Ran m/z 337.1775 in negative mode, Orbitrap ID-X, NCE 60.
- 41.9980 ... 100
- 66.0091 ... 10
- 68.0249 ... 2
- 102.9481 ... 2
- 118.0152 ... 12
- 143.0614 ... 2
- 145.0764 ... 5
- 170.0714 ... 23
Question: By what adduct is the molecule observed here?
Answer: [M-H]-
Question: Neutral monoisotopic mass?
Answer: 338.1855
Question: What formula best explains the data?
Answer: C18H22N6O
Question: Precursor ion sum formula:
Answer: C18H21N6O-
Question: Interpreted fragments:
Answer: 118.0152 C4N5-
Question: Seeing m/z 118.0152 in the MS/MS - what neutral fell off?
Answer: C14H21NO
Question: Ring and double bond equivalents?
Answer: 11
Question: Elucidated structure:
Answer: Cc1cccc(Nc2nc3nonc3nc2N2CCC(C)CC2)c1C
